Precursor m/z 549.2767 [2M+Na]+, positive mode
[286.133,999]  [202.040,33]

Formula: C14H18FN3O
Smiles: CCC(C)(CC)NC(=O)c1nc2ccccn2c1F
Instrument: Bruker timsTOF Pro 2
Collision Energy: 40 eV
Ccs: 238.4
